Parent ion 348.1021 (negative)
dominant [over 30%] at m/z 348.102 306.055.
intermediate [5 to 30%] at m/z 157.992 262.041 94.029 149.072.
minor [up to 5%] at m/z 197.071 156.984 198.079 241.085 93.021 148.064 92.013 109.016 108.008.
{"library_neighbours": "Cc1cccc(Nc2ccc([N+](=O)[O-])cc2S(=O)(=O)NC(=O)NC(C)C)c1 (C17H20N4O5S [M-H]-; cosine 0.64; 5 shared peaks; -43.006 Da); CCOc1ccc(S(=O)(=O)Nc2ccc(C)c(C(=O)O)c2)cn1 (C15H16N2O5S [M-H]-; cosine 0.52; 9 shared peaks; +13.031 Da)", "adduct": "[M-H]-", "neutral_mass": "349.1096", "candidate_formulas": "C16H19N3O4S (-0.7 ppm), C17H20NO5P (+4.2 ppm), C12H12F5N7 (+5.6 ppm); 88 CHNOPSFCl formulas within 10 ppm", "formula": "C16H19N3O4S", "fragments": "306.055 C13H12N3O4S-; 157.992 C5H4NO3S-; 94.029 C5H4NO-", "groups": "amide; aniline nitrogen; sulfonamide; benzene ring; pyridine", "name": "2-{4-[6-(propan-2-yloxy)pyridine-3-sulfonamido]phenyl}acetamide", "smiles": "CC(C)Oc1ccc(S(=O)(=O)Nc2ccc(CC(N)=O)cc2)cn1", "instrument": "Bruker timsTOF Pro 2", "collision_energy": "stepped 20/40/60 eV", "ccs": "200.7"}
